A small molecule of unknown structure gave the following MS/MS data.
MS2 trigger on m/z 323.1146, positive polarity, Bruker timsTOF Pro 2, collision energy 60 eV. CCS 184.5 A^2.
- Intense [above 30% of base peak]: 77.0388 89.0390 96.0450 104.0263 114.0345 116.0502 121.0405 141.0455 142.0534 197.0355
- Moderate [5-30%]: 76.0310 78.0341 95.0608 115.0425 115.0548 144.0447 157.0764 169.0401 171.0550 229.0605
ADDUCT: [M+H]+
FORMULA: C17H14N4O3
SMILES: COC(=O)c1cc(C(=O)Nc2ccncc2)n(-c2ccccc2)n1
